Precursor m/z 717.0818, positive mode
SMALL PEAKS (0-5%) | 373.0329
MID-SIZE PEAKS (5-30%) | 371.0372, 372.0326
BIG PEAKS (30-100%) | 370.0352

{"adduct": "[2M+Na]+", "formula": "C17H14FNO2S2", "instrument": "Bruker timsTOF Pro 2", "collision_energy": "20 eV", "ccs": "244.2"}
